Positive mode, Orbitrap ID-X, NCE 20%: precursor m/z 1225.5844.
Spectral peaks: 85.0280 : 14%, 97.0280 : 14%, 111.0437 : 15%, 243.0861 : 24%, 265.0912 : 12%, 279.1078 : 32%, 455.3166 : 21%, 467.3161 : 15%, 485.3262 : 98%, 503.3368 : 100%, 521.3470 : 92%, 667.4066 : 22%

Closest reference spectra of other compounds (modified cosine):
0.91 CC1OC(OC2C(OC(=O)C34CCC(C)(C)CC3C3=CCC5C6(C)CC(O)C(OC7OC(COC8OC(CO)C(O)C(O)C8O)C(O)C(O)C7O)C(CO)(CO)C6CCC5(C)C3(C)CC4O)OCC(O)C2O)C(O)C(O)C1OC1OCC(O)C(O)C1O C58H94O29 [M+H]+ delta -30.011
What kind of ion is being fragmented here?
[M+H]+
What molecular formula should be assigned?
C57H92O28
For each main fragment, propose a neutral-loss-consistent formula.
667.4066 C36H59O11+; 279.1078 C11H19O8+; 265.0912 C10H17O8+; 97.0280 C5H5O2+; 85.0280 C4H5O2+
Natural-product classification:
Terpenoids; Triterpenoids; Oleanane triterpenoids
Present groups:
ester, alcohol, glycoside
SMILES:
CC1OC(OC2C(OC(=O)C34CCC(C)(C)CC3C3=CCC5C6(C)CC(O)C(OC7OC(CO)C(O)C(O)C7O)C(CO)(CO)C6CCC5(C)C3(C)CC4O)OCC(O)C2O)C(O)C(O)C1OC1OCC(O)C(OC2OCC(O)(CO)C2O)C1O
Compound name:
Platycodin D
